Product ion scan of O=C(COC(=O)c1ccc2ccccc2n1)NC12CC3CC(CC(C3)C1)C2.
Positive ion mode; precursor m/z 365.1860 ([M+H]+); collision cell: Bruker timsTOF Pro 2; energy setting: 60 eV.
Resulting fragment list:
[67.054,34]  [77.039,120]  [79.054,210]  [81.070,76]  [91.054,93]  [93.070,315]  [101.039,30]  [105.033,24]  [105.070,21]  [107.086,237]  [128.050,446]  [133.029,171]  [135.117,999]  [175.076,152]
